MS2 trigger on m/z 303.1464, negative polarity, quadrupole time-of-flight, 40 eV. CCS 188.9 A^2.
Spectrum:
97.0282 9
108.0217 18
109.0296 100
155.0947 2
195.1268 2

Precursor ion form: [M-H]-. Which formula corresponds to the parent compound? C15H20N4O3. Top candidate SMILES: CCCN(Cc1nc(=O)[nH][nH]1)CC1COc2ccccc2O1.
